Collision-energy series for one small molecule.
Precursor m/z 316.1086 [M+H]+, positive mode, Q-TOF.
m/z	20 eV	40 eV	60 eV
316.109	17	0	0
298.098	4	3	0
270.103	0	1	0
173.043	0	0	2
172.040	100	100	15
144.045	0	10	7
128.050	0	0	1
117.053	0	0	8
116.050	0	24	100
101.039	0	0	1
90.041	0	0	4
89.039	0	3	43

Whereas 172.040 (C10H6NO2+) is the most intense fragment under gentle conditions, 116.050 (C8H6N+) prevails under harsh ones.
Question: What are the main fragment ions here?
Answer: 172.040 C10H6NO2+, 116.050 C8H6N+
Question: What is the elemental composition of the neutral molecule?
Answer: C19H13N3O2
Question: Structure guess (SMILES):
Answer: O=C(Nc1cccc2cccnc12)c1cccc2ccc(O)nc12
